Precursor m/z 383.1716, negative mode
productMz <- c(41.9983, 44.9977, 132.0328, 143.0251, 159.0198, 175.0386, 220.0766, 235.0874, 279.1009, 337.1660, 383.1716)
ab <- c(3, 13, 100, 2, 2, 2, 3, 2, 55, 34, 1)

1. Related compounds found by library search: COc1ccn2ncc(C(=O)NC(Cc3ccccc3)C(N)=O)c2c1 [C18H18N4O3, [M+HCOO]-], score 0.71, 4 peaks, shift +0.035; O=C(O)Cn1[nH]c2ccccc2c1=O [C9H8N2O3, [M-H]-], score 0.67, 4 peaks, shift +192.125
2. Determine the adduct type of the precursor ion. [M+HCOO]-
3. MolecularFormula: C19H22N4O2
4. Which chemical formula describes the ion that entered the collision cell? C20H23N4O4-
5. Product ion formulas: 337.1660 C19H21N4O2-; 132.0328 C7H4N2O-
6. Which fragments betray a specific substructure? 41.9983 = cyanate
7. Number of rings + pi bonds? 11
8. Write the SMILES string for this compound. CN(C)Cc1noc2ccc(NC(=O)NCCc3ccccc3)cc12
9. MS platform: Orbitrap ID-X, MSn scans merged into one pseudo-MS2
10. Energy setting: stepped or merged NCE 15/20/40/60
